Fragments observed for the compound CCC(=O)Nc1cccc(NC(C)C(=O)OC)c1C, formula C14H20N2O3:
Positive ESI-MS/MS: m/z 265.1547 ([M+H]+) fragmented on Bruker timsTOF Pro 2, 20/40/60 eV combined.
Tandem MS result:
104.0497:5
105.0593:6
106.0653:13
107.0731:12
117.0575:5
121.0764:17
122.0842:37
132.0794:5
149.1079:27
150.1014:7
178.1107:10
205.1344:100
Collision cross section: 163.4
